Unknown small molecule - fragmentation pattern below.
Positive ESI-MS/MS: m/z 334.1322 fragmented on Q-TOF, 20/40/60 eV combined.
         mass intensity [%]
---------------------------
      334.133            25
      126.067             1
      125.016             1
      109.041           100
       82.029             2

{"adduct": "[M+H]+", "formula": "C17H20ClN3O2", "smiles": "Cn1cc(C(=O)NCC2(c3ccccc3Cl)CCOCC2)cn1"}
